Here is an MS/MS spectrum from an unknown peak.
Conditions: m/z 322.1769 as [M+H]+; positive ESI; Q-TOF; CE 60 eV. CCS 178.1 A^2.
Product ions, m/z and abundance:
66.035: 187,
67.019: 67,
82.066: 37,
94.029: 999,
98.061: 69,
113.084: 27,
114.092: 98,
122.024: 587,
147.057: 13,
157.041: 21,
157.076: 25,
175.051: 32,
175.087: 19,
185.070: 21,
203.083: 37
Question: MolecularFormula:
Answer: C16H23N3O4
Question: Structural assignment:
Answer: COCC1(C(N)=O)CCCN1C(=O)c1ccnc(OC(C)C)c1
Question: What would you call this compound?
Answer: 2-(methoxymethyl)-1-[2-(propan-2-yloxy)pyridine-4-carbonyl]pyrrolidine-2-carboxamide
